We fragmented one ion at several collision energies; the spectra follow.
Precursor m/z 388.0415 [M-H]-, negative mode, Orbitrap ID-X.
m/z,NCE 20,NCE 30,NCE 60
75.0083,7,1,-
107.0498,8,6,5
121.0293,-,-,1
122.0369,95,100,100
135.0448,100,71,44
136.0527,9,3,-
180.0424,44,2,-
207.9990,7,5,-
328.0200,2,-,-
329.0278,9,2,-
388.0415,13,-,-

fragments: 135.0448 C8H7O2-
formula: C19H16ClNO4S
smiles: Cc1cc(OCc2nc(-c3ccccc3Cl)cs2)ccc1OCC(=O)O
